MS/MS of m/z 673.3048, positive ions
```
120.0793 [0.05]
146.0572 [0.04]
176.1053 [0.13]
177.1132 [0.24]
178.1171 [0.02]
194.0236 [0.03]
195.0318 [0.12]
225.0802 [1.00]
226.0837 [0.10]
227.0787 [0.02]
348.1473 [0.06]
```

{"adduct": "[2M+Na]+", "formula": "C14H23N5O2S", "groups": "amide", "smiles": "CC(C(=O)NC1CCCCC1)S(=O)Cc1nnnn1C1CC1", "instrument": "Bruker timsTOF Pro 2", "collision_energy": "60 eV", "ccs": "258.9"}
